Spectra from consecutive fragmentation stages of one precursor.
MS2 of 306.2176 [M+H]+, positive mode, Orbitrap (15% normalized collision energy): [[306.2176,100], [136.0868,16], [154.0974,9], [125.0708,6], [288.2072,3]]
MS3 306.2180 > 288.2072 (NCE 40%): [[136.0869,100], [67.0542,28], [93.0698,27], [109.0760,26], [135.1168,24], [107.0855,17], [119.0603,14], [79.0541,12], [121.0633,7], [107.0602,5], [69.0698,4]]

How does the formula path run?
C17H28N3O2+ -(H2O)-> C17H26N3O+
Elemental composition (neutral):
C17H27N3O2
Please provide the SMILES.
n1(C)nccc1C1(O)CN(C(=O)CCCC2CCCCC2)C1
